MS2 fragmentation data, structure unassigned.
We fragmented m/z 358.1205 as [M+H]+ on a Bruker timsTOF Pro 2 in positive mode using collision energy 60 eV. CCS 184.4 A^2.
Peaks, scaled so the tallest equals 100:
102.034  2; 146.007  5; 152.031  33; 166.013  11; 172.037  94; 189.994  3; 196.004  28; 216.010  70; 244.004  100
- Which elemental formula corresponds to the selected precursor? C16H19F3N3OS+
- What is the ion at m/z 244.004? C10H5F3NOS+
- The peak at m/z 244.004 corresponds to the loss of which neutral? C6H14N2
- Deduce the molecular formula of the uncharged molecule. C16H18F3N3OS
- Please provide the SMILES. CNCC1CCN(C(=O)c2sc3nc(C(F)(F)F)ccc3c2C)C1
